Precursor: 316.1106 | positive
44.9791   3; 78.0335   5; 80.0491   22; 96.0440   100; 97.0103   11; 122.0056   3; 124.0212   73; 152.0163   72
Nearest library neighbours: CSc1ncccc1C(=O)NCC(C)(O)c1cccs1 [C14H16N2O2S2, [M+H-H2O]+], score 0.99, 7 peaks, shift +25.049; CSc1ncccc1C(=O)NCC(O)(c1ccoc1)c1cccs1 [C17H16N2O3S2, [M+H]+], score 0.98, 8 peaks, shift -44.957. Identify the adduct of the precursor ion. [M+H]+. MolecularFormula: C16H17N3O2S. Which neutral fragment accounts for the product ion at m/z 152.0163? C9H12N2O. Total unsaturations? 10. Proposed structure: c1cnc(SC)c(C(=O)Nc2ccc(CC(=O)NC)cc2)c1. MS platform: Orbitrap ID-X. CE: NCE 60.
